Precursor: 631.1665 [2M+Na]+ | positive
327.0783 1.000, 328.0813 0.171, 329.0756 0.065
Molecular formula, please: C15H16N2O3S. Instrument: Bruker timsTOF Pro 2. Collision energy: 20 eV. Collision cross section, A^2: 243.2.
